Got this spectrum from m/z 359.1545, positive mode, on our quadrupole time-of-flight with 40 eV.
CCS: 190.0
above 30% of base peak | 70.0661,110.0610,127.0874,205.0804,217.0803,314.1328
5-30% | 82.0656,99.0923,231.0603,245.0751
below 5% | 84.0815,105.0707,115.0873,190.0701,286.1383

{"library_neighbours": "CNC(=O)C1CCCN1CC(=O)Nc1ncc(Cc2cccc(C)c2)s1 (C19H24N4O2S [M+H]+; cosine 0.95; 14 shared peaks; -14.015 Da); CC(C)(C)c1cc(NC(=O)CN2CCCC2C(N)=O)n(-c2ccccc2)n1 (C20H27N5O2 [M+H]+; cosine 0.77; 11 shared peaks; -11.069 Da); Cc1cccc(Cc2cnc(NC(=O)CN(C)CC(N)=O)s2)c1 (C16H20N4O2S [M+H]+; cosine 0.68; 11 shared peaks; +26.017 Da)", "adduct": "[M+H]+", "neutral_mass": "358.1463", "formula": "C18H22N4O2S", "fragments": "314.1328 C17H20N3OS+; 245.0751 C13H13N2OS+; 217.0803 C12H13N2S+; 205.0804 C11H13N2S+; 127.0874 C6H11N2O+; 110.0610 C6H8NO+; 82.0656 C5H8N+; 70.0661 C4H8N+", "smiles": "Cc1cccc(Cc2cnc(NC(=O)CN3CCCC3C(N)=O)s2)c1", "name": "1-[({5-[(3-methylphenyl)methyl]-1,3-thiazol-2-yl}carbamoyl)methyl]pyrrolidine-2-carboxamide"}
